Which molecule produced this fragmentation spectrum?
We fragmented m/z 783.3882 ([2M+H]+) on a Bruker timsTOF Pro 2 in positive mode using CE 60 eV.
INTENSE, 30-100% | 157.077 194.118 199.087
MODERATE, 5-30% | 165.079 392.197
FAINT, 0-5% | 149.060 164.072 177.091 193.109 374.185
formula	C23H25N3O3
smiles	c1c(NC(=O)CCc2cnn(-c3ccccc3)c2)c(OCC)cc2c1OC(C)C2
